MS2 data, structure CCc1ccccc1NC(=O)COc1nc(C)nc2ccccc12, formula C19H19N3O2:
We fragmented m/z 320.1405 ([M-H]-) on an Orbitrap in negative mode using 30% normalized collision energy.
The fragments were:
high (30-100%)	199.052 [C11H7N2O2-]
mid (5-30%)	173.072 [C10H9N2O-], 159.056 [C9H7N2O-]
